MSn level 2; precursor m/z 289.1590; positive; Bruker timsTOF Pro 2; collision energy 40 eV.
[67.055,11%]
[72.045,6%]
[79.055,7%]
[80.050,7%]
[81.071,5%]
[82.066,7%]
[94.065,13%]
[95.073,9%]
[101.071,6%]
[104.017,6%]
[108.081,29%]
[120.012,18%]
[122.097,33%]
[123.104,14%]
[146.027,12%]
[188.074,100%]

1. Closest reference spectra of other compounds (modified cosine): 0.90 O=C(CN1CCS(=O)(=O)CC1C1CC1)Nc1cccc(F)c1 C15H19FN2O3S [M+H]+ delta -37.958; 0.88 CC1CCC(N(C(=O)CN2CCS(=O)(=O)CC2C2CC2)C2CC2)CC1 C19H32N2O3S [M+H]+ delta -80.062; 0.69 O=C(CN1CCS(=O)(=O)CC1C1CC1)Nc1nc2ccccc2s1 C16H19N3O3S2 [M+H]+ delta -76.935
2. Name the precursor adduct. [M+H]+
3. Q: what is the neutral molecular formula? C13H24N2O3S
4. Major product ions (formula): 188.074 C8H14NO2S+; 122.097 C8H12N+; 108.081 C7H10N+
5. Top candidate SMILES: CC(C)(C)NC(=O)CN1CCS(=O)(=O)CC1C1CC1
